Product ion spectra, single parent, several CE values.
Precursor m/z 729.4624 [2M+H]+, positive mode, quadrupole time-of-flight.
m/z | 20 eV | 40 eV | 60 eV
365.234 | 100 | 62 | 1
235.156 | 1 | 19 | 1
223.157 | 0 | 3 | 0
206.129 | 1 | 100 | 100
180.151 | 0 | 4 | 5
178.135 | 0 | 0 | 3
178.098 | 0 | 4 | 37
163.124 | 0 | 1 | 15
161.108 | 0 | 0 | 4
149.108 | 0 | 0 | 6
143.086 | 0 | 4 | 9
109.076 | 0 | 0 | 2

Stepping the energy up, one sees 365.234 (C22H29N4O+) lose its lead to 206.129 (C11H16N3O+).
{"fragments": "365.234 C22H29N4O+, 235.156 C12H19N4O+, 206.129 C11H16N3O+, 178.098 C9H12N3O+, 163.124 C10H15N2+", "formula": "C22H28N4O", "smiles": "CCn1cc(C2CCN(C(=O)NC3C4CCc5ccccc5C43)CC2)cn1"}
